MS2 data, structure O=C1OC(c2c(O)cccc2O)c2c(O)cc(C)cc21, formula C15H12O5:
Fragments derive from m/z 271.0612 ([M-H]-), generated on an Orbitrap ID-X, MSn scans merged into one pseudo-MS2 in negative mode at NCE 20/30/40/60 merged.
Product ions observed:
faint (≤ 5 %)	171.0813 [C12H11O-]
moderate (5–30 %)	65.0395 [C5H5-],67.0188,131.0500 [C9H7O-],181.0655 [C13H9O-]
intense (> 30 %)	41.0031 [C2HO-],109.0294 [C6H5O2-],183.0811 [C13H11O-],199.0758 [C13H11O2-],209.0600 [C14H9O2-],227.0705 [C14H11O3-],271.0596 [C15H11O5-]
